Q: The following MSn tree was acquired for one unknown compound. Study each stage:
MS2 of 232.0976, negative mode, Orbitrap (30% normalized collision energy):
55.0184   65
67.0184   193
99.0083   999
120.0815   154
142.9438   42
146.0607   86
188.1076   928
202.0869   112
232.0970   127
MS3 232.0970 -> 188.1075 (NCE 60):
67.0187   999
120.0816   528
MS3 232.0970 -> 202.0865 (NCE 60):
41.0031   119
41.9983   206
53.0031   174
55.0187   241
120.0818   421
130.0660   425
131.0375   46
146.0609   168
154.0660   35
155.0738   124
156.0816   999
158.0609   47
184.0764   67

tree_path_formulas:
C13H14NO3- -(CO2)-> C12H14NO-
C13H14NO3- -(CH2O)-> C12H12NO2-
Ion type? [M-H]-
Which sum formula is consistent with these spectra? C13H15NO3
Proposed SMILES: Cc1cccc(N2CC(C(=O)O)CC2=O)c1C
